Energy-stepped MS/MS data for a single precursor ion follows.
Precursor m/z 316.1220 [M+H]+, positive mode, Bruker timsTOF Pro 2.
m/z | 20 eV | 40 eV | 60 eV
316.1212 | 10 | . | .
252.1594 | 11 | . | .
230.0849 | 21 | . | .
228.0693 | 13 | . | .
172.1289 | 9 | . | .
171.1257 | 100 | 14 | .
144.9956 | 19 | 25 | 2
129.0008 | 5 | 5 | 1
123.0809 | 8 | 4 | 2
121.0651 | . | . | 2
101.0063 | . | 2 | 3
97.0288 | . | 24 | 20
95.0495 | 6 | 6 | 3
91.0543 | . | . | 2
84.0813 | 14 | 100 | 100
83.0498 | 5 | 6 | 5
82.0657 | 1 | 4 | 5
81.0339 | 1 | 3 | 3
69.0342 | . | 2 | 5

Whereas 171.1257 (C9H17NO2+) is the most intense fragment under gentle conditions, 84.0813 (C5H10N+) prevails under harsh ones.
- Predicted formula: C14H21NO5S
- Best-matching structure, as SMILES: Cc1ccc(S(=O)(=O)N2CC(C)(C)OC3(CCOC3)C2)o1
- What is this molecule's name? 7,7-dimethyl-9-[(5-methylfuran-2-yl)sulfonyl]-2,6-dioxa-9-azaspiro[4.5]decane
